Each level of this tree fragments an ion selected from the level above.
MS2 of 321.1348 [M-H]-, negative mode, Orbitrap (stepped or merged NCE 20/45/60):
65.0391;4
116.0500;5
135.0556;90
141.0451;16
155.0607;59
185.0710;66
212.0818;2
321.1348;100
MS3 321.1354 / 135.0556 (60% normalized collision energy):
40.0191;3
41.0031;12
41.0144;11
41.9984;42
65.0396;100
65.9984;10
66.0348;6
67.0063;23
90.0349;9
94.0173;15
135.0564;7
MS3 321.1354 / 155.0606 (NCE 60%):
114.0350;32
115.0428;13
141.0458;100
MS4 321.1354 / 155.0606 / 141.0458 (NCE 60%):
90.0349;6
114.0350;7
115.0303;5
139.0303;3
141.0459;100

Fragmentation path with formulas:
C18H17N4O2-, minus C11H10N2O gives C7H7N2O-
C18H17N4O2-, minus C8H10N2O2 gives C10H7N2-, minus CH2 gives C9H5N2-
{"formula": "C18H18N4O2", "smiles": "O=C(NCCn1cnc(C2CC2)cc1=O)c1ccc2cc[nH]c2c1"}
